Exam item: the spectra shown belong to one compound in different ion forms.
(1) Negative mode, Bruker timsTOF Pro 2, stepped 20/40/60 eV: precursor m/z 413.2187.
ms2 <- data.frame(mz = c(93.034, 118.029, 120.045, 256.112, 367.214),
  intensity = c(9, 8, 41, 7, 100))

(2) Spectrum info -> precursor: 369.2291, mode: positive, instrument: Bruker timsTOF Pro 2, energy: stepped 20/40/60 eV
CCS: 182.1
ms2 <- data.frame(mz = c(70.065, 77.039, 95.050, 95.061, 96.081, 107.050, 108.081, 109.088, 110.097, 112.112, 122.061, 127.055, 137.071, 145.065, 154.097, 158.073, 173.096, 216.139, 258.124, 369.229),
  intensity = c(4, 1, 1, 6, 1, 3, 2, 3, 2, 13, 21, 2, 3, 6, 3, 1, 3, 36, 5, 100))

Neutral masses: 368.2205 from 413.2187 as [M+HCOO]-; 368.2218 from 369.2291 as [M+H]+.
{"formula": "C21H28N4O2", "fragments": "from the [M+HCOO]- precursor, 367.214 C21H27N4O2-, 120.045 C7H6NO-, 118.029 C7H4NO-, 93.034 C6H5O-", "smiles": "c1ccc2c(c1)OC1(CCN(C)CC1)CC2NC(=O)CCc1ccnn1C"}
